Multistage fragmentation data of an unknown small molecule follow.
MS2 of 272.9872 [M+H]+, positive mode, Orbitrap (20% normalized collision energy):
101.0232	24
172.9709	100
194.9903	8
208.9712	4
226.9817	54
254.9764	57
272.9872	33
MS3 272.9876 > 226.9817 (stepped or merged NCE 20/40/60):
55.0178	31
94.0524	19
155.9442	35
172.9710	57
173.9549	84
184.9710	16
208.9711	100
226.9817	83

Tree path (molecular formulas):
C9H10BrN2O3+ -(CH2O2)-> C8H8BrN2O+
Q: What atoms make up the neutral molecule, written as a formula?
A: C9H9BrN2O3
Q: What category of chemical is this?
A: Organonitrogen compounds / N-arylamides
Q: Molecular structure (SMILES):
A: O=C(O)CCC(=O)Nc1ccc(Br)cn1
Q: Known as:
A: Bikinin
